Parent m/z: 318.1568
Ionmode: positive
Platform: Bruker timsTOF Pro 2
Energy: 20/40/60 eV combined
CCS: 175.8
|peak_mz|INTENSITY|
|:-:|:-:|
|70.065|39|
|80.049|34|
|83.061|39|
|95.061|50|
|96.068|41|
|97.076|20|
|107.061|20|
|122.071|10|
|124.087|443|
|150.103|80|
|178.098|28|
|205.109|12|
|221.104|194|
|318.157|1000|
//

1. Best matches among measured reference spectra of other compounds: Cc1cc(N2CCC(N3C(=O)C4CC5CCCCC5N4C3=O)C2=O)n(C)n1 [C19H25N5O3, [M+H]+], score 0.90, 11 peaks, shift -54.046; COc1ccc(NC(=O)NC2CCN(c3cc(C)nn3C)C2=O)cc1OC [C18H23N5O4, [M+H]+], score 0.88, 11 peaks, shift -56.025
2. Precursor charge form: [M+H]+
3. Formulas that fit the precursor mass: C15H19N5O3 (+2.3 ppm), C12H26ClF2N3S (-2.8 ppm), C12H23ClF3N3O (+4.3 ppm), C11H25ClFN3O4 (-7.1 ppm); 31 CHNOPSFCl formulas within 10 ppm
4. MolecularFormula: C15H19N5O3
5. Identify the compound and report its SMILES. Cc1cc(N2CCC(N3C(=O)C4CCCN4C3=O)C2=O)n(C)n1
